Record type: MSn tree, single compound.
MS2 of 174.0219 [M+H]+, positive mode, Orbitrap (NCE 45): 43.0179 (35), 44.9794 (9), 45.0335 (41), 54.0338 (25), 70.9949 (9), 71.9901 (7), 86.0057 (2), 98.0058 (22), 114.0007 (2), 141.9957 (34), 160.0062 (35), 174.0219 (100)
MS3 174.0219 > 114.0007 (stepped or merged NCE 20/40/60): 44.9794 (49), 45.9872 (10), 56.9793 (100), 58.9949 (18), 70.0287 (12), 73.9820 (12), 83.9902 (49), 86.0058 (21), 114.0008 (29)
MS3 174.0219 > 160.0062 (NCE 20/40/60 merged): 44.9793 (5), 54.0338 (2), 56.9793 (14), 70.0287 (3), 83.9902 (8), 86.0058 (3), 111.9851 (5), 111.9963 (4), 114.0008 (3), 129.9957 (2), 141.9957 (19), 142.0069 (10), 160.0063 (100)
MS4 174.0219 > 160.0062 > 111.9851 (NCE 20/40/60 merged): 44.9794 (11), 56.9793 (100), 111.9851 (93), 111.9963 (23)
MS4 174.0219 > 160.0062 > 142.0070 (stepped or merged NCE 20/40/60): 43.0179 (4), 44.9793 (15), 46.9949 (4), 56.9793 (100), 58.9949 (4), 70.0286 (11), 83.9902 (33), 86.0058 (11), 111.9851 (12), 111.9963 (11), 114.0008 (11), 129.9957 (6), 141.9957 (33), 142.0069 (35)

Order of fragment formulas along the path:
C6H8NO3S+ -(C2H4O2)-> C4H4NOS+
C6H8NO3S+ -(CH2)-> C5H6NO3S+ -(CH4O2)-> C4H2NOS+
{"formula": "C6H7NO3S", "smiles": "COCc1nc(C(=O)O)cs1"}
